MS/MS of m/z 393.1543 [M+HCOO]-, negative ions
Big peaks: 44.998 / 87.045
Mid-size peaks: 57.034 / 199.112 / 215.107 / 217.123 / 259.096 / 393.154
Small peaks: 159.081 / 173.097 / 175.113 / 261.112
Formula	C19H24O6
Class	Terpene lactones
Np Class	Terpenoids > Sesquiterpenoids
Smiles	C=C1C(=O)OC2C=C(C)C(=O)C=CC(C)(O)CC(OC(=O)C(C)C)C12
Name	tagitinin C
Instrument	Orbitrap ID-X, MSn scans merged into one pseudo-MS2
Collision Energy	NCE 15/20/40/60 merged
